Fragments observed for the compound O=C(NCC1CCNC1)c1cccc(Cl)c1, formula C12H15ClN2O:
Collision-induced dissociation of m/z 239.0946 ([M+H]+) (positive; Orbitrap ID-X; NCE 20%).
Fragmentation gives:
82.0649 = 4; 84.0806 = 8; 138.9945 = 5; 152.0259 = 4; 221.0838 = 7;
239.0942 = 100
